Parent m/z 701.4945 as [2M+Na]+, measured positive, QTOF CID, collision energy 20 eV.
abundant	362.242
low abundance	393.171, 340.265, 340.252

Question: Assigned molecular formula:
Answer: C18H33N3O3
